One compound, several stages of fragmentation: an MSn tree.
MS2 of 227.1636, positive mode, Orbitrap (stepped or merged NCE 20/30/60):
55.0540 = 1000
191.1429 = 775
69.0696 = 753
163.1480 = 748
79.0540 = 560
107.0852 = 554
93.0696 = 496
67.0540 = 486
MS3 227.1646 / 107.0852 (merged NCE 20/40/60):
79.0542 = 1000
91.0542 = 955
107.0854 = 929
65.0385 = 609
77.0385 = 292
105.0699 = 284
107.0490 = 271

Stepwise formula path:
C13H23O3+, minus C5H12O3 gives C8H11+
1. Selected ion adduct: [M+H]+
2. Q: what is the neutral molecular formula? C13H22O3
3. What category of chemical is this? Fatty Acyls / Fatty alcohols
4. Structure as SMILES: CC(O)C(C)CCCCCC1C=CC(=O)O1
5. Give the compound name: (2S)-2-[(6S)-7-hydroxy-6-methyloctyl]-2H-furan-5-one
6. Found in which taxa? Streptomyces albidoflavus, Streptomyces koyangensis, Streptomyces coelicolor
